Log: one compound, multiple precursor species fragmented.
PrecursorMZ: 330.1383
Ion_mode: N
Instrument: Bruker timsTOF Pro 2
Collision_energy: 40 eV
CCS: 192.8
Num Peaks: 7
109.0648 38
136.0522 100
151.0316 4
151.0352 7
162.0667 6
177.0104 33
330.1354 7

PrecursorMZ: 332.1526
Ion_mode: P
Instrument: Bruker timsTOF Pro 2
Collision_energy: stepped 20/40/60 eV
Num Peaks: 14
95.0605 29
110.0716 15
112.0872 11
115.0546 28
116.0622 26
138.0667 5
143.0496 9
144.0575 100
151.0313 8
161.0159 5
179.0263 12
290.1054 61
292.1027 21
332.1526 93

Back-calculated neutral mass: 331.1456 from 330.1383 as [M-H]-; 331.1453 from 332.1526 as [M+H]+.
Give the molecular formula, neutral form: C18H22ClN3O. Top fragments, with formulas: from the [M-H]- precursor, 177.0104 C10H6ClO-; 162.0667 C8H8N3O-; 151.0316 C9H8Cl-; 136.0522 C6H6N3O-. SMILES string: Cc1nn(C(C)C)c(C)c1NC(=O)C1CC1c1ccc(Cl)cc1.
